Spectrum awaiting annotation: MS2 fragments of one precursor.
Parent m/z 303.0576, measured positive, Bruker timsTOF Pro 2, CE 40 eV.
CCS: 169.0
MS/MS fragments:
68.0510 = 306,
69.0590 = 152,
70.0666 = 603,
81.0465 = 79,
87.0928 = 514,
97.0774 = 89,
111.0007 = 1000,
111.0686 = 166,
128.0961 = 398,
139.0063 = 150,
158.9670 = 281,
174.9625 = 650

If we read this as [M+H]+, the neutral should be 303.0576 - 1.0073 = 302.0503 Da.
Within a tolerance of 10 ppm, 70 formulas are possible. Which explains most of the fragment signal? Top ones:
C10H14N4O3S2 -1.4 ppm, 90%
C12H15ClN2O3S +3.7 ppm, 100%
C11H15N2O4PS +4.3 ppm, 100%
Fragments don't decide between C12H15ClN2O3S and C11H15N2O4PS here. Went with C12H15ClN2O3S (+3.7 ppm, RDBE 6).
Formulas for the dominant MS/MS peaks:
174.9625 C6H4ClO2S+, loss of C6H12N2O
158.9670 C6H4ClOS+, loss of C6H12N2O2
128.0961 C6H12N2O+, loss of C6H4ClO2S
111.0686 C6H9NO+, loss of C6H7ClNO2S
97.0774 C5H9N2+, loss of C7H7ClO3S
87.0928 C4H11N2+, loss of C8H5ClO3S
70.0666 C4H8N+, loss of C8H8ClNO3S; pyrrolinium (proline/pyrrolidine immonium)
69.0590 C4H7N+, loss of C8H9ClNO3S
68.0510 C4H6N+, loss of C8H10ClNO3S
Assigned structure NC1CCN(C(=O)CS(=O)(=O)c2ccc(Cl)cc2)C1; molecular formula C12H15ClN2O3S.
